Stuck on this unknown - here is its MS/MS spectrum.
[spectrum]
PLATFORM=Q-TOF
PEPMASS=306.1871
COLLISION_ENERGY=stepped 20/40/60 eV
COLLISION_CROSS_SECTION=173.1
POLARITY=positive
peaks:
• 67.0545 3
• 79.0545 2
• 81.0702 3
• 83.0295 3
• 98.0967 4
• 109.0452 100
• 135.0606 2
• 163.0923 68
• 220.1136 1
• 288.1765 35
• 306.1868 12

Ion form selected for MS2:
[M+H]+
MS2 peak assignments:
288.1765 C18H23FNO+, 163.0923 C11H12F+, 109.0452 C7H6F+, 98.0967 C6H12N+, 81.0702 C6H9+
What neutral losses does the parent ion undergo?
H2O (water) to 288.1765
Formula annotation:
C18H24FNO2
What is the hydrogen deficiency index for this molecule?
7
Inferred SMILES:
c1ccc(F)cc1C1(C(=O)NCC2CCCC2O)CCCC1
